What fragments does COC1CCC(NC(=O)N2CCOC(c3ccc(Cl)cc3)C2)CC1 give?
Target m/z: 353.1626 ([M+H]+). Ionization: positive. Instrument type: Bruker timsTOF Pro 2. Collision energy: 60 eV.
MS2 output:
                   mz    Relative intensity                   Ion
-----------------------------------------------------------------
               81.070                    46                 C6H9+
              103.054                    60                 C8H7+
              117.060                    37
              118.065                    54                C8H8N+
              119.073                    77                C8H9N+
              125.015                    58               C7H6Cl+
              130.065                   100                C9H8N+
              153.034                    58
